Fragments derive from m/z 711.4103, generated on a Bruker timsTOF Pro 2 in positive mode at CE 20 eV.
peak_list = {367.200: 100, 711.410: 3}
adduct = [2M+Na]+
formula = C20H28N2O3
fragments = 367.200 C20H28N2NaO3+
